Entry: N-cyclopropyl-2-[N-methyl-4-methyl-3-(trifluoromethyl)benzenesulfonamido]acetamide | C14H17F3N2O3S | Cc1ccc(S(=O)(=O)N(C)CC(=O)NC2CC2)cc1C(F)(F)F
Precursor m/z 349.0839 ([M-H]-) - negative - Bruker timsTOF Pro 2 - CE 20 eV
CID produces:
159.043; 112 [C8H6F3-]
214.085; 110
223.005; 999 [C8H6F3O2S-]
252.032; 51 [C9H9F3NO2S-]
285.122; 214
349.085; 171 [C14H16F3N2O3S-]
